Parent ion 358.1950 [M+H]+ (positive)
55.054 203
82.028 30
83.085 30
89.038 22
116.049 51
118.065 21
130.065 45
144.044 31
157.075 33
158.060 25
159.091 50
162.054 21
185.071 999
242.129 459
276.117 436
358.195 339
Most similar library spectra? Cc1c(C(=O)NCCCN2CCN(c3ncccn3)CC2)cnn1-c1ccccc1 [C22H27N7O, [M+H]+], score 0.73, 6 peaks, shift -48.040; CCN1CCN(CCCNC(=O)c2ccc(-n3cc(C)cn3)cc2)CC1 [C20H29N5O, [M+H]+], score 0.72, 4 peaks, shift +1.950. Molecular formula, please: C20H27N3OS. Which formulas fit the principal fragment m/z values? 276.117 C14H18N3OS+; 242.129 C14H16N3O+; 185.071 C11H9N2O+; 159.091 C10H11N2+; 55.054 C4H7+. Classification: Azoles / Pyrazoles. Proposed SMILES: C1CCCC(SCCCNC(=O)c2cc(C)nn2-c2ccccc2)C1. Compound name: N-[3-(CYCLOHEXYLSULFANYL)PROPYL]-3-METHYL-1-PHENYL-1H-PYRAZOLE-5-CARBOXAMIDE. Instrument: Orbitrap ID-X. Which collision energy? NCE 20/30/60 merged.
